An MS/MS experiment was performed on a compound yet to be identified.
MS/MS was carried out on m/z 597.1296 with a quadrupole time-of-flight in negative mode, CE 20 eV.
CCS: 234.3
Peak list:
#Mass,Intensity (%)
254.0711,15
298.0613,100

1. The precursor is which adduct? [2M-H]-
2. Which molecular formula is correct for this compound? C10H13N5O4S
3. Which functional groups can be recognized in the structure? carboxylic acid, sulfonamide, pyrazole
4. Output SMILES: O=S(=O)(Nc1cc(C(=O)O)n(C)n1)c1c(C)n[nH]c1C
